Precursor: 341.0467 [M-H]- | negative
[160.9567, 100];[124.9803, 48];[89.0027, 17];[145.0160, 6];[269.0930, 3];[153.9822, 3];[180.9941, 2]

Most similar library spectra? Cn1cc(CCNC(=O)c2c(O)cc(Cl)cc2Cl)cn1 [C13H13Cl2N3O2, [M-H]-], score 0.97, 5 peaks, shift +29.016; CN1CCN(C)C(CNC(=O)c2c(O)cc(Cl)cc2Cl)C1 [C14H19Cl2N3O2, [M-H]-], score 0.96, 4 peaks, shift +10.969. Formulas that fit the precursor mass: C15H16Cl2N2O3 (+0.5 ppm), C13H15Cl2F3N2O (+7.7 ppm), C14H12F6OS (+7.8 ppm); 127 CHNOPSFCl formulas within 10 ppm. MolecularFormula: C15H16Cl2N2O3. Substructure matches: amide, phenol, benzene ring, aryl chloride. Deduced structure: Cc1noc(C)c1C(C)CNC(=O)c1c(O)cc(Cl)cc1Cl. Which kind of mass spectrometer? Bruker timsTOF Pro 2. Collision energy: 40 eV. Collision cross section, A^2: 177.8.
